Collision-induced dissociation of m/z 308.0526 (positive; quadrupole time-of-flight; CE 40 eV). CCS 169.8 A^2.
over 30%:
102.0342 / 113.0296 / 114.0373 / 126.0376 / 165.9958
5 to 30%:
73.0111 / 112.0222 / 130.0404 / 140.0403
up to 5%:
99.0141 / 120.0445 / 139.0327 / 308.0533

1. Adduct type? [M+H]+
2. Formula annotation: C13H13N3O2S2
3. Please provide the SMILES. Cc1csc(CCNS(=O)(=O)c2cccc(C#N)c2)n1
